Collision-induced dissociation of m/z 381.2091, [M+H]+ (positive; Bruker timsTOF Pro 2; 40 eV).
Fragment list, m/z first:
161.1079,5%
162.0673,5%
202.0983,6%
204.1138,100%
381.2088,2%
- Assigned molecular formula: C22H25FN4O
- SMILES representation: O=C(NCc1ccc(N2CCCC2)nc1)N1CC=C(c2ccccc2F)CC1
